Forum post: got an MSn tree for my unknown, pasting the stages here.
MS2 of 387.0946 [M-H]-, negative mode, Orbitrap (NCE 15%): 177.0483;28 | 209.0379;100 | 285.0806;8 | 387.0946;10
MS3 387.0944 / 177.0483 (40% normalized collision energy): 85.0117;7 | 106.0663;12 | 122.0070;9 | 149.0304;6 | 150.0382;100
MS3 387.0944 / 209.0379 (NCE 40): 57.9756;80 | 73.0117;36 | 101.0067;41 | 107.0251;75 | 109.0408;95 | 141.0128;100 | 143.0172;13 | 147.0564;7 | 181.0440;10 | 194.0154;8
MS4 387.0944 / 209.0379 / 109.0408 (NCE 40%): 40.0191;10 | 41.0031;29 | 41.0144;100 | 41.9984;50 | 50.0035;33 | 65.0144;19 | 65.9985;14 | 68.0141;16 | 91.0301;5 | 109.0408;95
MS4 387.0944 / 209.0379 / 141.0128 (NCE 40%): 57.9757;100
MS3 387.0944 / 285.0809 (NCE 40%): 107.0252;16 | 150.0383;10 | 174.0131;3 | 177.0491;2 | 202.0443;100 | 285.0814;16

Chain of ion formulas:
C18H19N4O2S2-, minus C9H10N2O2S gives C9H9N2S-
C18H19N4O2S2-, minus C9H10N2S gives C9H9N2O2S-, minus C4H4OS gives C5H5N2O-
C18H19N4O2S2-, minus C9H10N2S gives C9H9N2O2S-, minus C4H4O gives C5H5N2OS-
formula: C18H20N4O2S2
smiles: CCC(Sc1nc(=O)cc(C)[nH]1)C(=O)Nc1sc2c(c1C#N)CCCC2
